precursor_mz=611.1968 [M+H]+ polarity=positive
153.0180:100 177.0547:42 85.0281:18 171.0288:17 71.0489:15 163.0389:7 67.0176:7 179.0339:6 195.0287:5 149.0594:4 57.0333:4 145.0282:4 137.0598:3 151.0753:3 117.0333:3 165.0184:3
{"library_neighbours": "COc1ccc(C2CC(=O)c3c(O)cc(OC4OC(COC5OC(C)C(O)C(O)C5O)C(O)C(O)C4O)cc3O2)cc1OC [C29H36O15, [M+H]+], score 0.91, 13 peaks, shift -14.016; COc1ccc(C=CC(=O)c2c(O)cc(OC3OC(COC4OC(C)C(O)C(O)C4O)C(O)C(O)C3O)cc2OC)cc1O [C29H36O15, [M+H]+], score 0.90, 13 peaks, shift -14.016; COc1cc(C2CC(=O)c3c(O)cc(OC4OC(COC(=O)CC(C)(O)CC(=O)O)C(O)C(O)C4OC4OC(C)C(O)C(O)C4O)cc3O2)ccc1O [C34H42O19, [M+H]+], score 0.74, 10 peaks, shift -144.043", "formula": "C28H34O15", "class": "Flavonoids / Flavonoid glycosides", "np_class": "Shikimates and Phenylpropanoids / Flavonoids / Flavanones", "smiles": "COc1ccc(C2CC(=O)c3c(O)cc(OC4OC(COC5OC(C)C(O)C(O)C5O)C(O)C(O)C4O)cc3O2)cc1O", "name": "hesperidin", "reported_from": "Citrus reticulata, Citrus deliciosa, Citrus unshiu and others", "instrument": "Orbitrap ID-X", "collision_energy": "60% (normalized)"}
